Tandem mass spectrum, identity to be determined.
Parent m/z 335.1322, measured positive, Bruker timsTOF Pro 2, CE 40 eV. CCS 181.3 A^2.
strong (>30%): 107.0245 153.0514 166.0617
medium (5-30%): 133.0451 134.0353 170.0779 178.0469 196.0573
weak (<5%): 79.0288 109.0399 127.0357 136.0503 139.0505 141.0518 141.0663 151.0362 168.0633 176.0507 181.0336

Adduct [M+H]+ -> M = 335.1322 - 1.0073 = 334.1249 Da
Formula: C16H16F2N4O2, +2.4 ppm, RDBE 10 (one of 67 candidates at 10 ppm).
Main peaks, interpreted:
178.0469 C10H6F2N+, loss of C6H11N3O2
166.0617 C7H8N3O2+, loss of C9H9F2N
153.0514 C9H7F2+, loss of C7H10N4O2
134.0353 C6H4N3O+, loss of C10H13F2NO
107.0245 C5H3N2O+, loss of C11H14F2N2O
We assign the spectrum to 5,7-difluoro-N-[6-(methoxymethyl)pyrimidin-4-yl]-1,2,3,4-tetrahydroisoquinoline-2-carboxamide, formula C16H16F2N4O2, SMILES COCc1cc(NC(=O)N2CCc3c(F)cc(F)cc3C2)ncn1.
